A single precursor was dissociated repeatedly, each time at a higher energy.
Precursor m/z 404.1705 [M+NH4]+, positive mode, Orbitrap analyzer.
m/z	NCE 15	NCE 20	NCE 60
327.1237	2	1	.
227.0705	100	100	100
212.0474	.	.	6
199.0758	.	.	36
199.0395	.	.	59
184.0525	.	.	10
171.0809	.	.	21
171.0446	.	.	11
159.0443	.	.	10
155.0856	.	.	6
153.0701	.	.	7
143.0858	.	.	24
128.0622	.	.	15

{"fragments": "227.0705 C14H11O3+; 199.0758 C13H11O2+; 199.0395 C12H7O3+; 171.0809 C12H11O+; 171.0446 C11H7O2+; 159.0443 C10H7O2+", "formula": "C21H22O7", "smiles": "CC=C(C)C(=O)OC1C(OC(C)=O)c2c(ccc3ccc(=O)oc23)OC1(C)C", "name": "DL-Praeruptorin A"}
